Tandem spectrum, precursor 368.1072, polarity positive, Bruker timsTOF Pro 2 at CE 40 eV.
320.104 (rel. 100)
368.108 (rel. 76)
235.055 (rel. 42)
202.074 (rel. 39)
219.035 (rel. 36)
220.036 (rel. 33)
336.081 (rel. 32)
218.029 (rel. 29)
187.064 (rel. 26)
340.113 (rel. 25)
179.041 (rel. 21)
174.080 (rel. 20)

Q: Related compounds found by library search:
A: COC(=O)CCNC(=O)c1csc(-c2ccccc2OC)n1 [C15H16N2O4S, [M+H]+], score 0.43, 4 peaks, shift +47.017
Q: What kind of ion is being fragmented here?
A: [M+H]+
Q: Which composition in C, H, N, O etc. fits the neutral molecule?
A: C19H17N3O3S
Q: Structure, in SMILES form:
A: COc1ccccc1Nc1nc(-c2ccc3c(c2)NC(=O)CO3)c(C)s1
